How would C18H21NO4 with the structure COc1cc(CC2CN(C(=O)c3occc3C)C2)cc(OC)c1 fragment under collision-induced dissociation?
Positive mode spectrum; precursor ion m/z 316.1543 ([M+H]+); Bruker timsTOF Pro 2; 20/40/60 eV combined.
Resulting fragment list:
109.0293  100 [C6H5O2+] | 145.0658  6 [C10H9O+] | 160.0890  7 [C11H12O+] | 161.0606  9 [C10H9O2+] | 176.0839  8 [C11H12O2+] | 189.0919  11 [C12H13O2+] | 191.1075  42 [C12H15O2+] | 316.1555  8 [C18H22NO4+]
